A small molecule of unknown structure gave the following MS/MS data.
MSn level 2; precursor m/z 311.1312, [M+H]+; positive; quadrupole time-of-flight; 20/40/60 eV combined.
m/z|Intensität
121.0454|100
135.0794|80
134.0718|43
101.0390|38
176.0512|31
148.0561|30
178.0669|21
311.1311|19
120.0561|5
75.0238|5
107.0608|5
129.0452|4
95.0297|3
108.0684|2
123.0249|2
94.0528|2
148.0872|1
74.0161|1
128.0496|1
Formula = C17H15FN4O
Smiles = Fc1cccc(-c2nc(CN3CCc4cncnc4C3)co2)c1
